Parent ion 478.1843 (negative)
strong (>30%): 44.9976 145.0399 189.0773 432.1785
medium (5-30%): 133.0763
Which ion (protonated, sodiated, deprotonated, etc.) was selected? [M+HCOO]-
Formulas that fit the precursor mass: C22H23N7O3 (-0.3 ppm), C30H27NS (-0.7 ppm), C19H27ClF3N5O (+1.1 ppm); 71 CHNOPSFCl formulas within 5 ppm
Write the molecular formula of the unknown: C22H23N7O3
Which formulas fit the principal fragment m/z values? 432.1785 C22H22N7O3-
Structure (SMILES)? c12ccccc1ncn(CCC(=O)NCCn1nc(-n3nc(C)cc3C)ccc1=O)c2=O
Instrument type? Orbitrap ID-X
CE: merged NCE 15/20/60
